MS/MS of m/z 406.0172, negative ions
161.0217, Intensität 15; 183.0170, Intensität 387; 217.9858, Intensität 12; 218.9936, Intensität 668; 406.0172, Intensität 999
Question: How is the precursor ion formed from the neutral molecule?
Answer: [M-H]-
Question: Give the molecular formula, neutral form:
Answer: C16H8ClF6N3O
Question: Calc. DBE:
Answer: 11
Question: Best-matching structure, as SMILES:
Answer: O=C(Nc1ccc(C(F)(F)F)cc1)c1cc(Cl)cc2[nH]c(C(F)(F)F)nc12
Question: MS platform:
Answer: Orbitrap ID-X
Question: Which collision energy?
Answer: stepped or merged NCE 20/60
